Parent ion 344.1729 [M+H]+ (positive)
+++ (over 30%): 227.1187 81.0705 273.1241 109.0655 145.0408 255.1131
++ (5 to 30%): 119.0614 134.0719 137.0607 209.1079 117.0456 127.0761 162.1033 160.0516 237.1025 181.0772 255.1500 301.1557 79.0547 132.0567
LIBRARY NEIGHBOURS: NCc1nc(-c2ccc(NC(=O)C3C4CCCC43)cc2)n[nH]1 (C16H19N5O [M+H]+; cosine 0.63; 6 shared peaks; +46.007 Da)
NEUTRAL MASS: 343.1644
CANDIDATE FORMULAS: C9H23ClFN9O2 (+2.6 ppm), C17H21N5O3 (+3.5 ppm), C17H29NO2S2 (+4.8 ppm), C14H31ClNO4P (-6.7 ppm); 42 CHNOPSFCl formulas within 10 ppm
FORMULA: C17H21N5O3
RDBE: 10
SMILES: CCn1nnnc1-c1cccc(NC(=O)C2CCC(C(=O)O)CC2)c1
INSTRUMENT: Bruker timsTOF Pro 2
COLLISION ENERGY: 40 eV
CCS: 191.7
